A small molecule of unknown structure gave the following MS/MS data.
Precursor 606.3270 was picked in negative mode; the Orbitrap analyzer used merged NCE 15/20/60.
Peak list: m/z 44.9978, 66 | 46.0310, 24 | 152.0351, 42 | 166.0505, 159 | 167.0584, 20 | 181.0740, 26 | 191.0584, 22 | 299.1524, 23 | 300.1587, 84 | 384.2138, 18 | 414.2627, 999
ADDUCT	[M+HCOO]-
FORMULA	C31H47NO8
CLASS	Lipids and lipid-like molecules > Prenol lipids > Sesquiterpenoids
SMILES	CC=C(C)C(O)C(C)C=C(C)C=CCC(C)=CCc1nc(OC)c(OC)c(OC2OC(C)C(O)C(O)C2O)c1C
NAME	3'-Deoxytalopiericidin A1
